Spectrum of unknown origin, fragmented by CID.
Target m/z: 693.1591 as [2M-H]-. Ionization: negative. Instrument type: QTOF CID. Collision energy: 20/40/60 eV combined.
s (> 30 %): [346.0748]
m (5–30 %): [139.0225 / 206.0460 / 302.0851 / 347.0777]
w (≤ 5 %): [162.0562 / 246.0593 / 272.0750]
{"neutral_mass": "347.0827", "precursor_ion": "C34H33N2O10S2-", "fragments": "346.0748 C17H16NO5S-, 302.0851 C16H16NO3S-, 272.0750 C15H14NO2S-, 206.0460 C10H8NO4-, 139.0225 C7H7OS-", "formula": "C17H17NO5S", "rdbe": "10", "groups": "carboxylic acid; amide; methoxy; benzene ring; thiophene", "name": "3-(methoxymethyl)-5-{4H,6H,7H-thieno[3,2-c]pyran-2-amido}benzoic acid", "smiles": "COCc1cc(NC(=O)c2cc3c(s2)CCOC3)cc(C(=O)O)c1"}
